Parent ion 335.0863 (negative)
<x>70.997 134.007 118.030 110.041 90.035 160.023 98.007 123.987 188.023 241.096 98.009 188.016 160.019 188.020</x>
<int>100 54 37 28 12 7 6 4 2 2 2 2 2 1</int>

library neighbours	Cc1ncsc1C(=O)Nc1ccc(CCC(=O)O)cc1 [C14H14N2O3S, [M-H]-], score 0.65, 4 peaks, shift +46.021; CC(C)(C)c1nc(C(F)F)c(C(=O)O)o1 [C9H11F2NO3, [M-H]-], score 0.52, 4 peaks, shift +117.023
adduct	[M-H]-
formula	C16H17FN2O3S
fragments	118.030 C7H4NO-, 110.041 C6H5FN-, 98.007 C4H4NS-, 90.035 C6H4N-
smiles	CC(C)(C)c1nc(CC(=O)Nc2cc(C(=O)O)ccc2F)cs1
name	3-[2-(2-tert-butyl-1,3-thiazol-4-yl)acetamido]-4-fluorobenzoic acid
instrument	Bruker timsTOF Pro 2
collision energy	60 eV
ccs	175.9
